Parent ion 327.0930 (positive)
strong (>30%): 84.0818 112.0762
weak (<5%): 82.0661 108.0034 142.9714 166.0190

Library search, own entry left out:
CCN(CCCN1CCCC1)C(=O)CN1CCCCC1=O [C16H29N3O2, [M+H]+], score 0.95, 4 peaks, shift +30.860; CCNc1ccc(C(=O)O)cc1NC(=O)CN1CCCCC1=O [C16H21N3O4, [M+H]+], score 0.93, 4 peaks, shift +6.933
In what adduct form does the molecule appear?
[M+H]+
Neutral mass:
326.0856
Proposed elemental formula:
C15H19ClN2O2S
Which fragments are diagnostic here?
84.0818 = tetrahydropyridinium (piperidine type)
Propose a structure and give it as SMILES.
O=C(CN1CCCCC1=O)NCCSc1ccc(Cl)cc1
MS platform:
Bruker timsTOF Pro 2
CE:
60 eV
CCS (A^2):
249.1
